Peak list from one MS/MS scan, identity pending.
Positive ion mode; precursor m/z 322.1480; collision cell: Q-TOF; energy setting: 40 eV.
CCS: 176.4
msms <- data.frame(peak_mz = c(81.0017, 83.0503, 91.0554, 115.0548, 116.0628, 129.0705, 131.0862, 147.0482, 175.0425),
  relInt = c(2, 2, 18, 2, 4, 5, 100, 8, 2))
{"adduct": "[M+H]+", "neutral_mass": "321.1399", "precursor_ion": "C17H24NO3S+", "fragments": "147.0482 C6H11O2S+; 131.0862 C10H11+; 91.0554 C7H7+", "diagnostic_ions": "91.0554 = benzyl/tropylium", "formula": "C17H23NO3S", "rdbe": "7", "groups": "amide; benzene ring", "smiles": "CC1CC(NC(=O)CC2(CS(C)(=O)=O)CC2)c2ccccc21"}
